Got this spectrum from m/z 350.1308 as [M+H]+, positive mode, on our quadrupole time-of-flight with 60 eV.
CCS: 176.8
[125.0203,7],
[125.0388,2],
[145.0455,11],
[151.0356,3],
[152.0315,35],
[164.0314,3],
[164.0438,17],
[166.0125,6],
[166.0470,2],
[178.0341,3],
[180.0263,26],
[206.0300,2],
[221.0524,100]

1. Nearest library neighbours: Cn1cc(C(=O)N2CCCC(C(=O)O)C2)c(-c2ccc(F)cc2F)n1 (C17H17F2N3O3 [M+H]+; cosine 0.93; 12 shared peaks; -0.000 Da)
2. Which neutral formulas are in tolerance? C17H17F2N3O3 (-0.8 ppm), C20H19N3OS (-3.9 ppm), C12H20FN5O4S (+4.4 ppm); 81 CHNOPSFCl formulas within 10 ppm
3. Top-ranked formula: C17H17F2N3O3
4. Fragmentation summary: 221.0524 C11H7F2N2O+; 178.0341 C9H4F2N2+; 164.0314 C9H4F2N+
5. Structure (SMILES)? Cn1cc(C(=O)N2CCC(C(=O)O)CC2)c(-c2ccc(F)cc2F)n1
